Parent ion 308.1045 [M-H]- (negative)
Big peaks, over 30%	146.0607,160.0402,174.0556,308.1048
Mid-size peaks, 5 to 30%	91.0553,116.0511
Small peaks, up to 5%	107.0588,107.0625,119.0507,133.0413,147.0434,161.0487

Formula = C17H15N3O3
Fragments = 174.0556 C10H8NO2-; 161.0487 C9H7NO2-; 160.0402 C9H6NO2-; 146.0607 C9H8NO-; 133.0413 C7H5N2O-; 119.0507 C8H7O-; 116.0511 C8H6N-; 91.0553 C7H7-
Groups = amide; imide; benzene ring; pyridine
Name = 2-(5-methyl-1,3-dioxo-2,3-dihydro-1H-isoindol-2-yl)-N-(4-methylpyridin-3-yl)acetamide
Smiles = Cc1ccc2c(c1)C(=O)N(CC(=O)Nc1cnccc1C)C2=O
Instrument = Bruker timsTOF Pro 2
Collision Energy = 20/40/60 eV combined
Ccs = 174.8
